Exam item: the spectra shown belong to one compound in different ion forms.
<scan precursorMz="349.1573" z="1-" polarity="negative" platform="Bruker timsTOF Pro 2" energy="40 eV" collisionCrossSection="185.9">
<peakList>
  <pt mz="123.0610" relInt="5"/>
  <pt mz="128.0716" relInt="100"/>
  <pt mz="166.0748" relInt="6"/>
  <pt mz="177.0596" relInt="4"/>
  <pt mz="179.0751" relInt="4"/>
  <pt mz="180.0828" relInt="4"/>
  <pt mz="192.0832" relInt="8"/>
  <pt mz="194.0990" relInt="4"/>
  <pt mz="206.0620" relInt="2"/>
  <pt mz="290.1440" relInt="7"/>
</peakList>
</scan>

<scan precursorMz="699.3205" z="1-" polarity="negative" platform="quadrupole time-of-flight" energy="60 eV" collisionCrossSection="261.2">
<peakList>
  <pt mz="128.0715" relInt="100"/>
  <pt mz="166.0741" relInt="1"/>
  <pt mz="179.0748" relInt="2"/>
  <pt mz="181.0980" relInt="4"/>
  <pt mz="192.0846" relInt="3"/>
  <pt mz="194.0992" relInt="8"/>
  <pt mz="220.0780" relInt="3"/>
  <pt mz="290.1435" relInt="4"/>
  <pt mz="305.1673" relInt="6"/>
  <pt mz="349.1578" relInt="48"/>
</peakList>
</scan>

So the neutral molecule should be 350.1646 from 349.1573 as [M-H]-, 350.1639 from 699.3205 as [2M-H]-.
formula: C18H23FN2O4
fragments: from the [2M-H]- precursor, 305.1673 C17H22FN2O2-, 194.0992 C11H13FNO-, 181.0980 C9H13N2O2-, 128.0715 C6H10NO2-
smiles: Cc1cc(C(=O)N(C)CC(=O)N2CCC(C(=O)O)CC2)cc(C)c1F
